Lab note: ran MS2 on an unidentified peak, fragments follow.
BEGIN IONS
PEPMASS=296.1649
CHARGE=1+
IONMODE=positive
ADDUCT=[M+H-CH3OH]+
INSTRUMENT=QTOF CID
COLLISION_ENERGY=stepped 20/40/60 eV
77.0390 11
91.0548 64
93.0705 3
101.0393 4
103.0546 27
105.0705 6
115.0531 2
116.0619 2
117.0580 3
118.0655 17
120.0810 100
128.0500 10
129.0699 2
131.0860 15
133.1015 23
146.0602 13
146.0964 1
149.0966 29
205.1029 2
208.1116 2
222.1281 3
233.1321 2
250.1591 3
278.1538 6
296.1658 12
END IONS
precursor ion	C19H22NO2+
fragments	149.0966 C10H13O+, 133.1015 C10H13+, 120.0810 C8H10N+, 103.0546 C8H7+, 91.0548 C7H7+
formula	C20H25NO3
smiles	c1ccccc1C(C)C(C)(O)C(=O)NCC(OC)c1ccccc1
